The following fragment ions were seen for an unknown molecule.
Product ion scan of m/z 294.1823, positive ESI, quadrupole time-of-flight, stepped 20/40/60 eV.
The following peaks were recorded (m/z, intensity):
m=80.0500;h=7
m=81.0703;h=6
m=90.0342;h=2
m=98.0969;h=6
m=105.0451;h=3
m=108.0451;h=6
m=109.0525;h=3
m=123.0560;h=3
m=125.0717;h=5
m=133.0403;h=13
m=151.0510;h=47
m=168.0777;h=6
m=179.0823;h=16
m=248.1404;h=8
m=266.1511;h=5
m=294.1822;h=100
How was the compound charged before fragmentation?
[M+H]+
What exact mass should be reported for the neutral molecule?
293.1739
Give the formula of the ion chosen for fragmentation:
C15H24N3O3+
Give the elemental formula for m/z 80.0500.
C5H6N+
Formula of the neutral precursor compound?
C15H23N3O3
Q: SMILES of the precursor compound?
CCOc1cc(CNC(=O)NC2CCC(O)CC2)ccn1
